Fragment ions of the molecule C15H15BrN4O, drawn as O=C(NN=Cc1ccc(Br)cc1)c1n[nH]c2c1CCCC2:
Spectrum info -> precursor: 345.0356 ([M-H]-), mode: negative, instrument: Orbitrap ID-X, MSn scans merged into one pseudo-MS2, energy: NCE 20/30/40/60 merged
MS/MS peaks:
Product m/z:
41.998, 78.918, 91.029, 93.046, 119.061, 121.077, 164.083, 345.037
Intensity:
88, 4, 2, 6, 3, 19, 100, 33
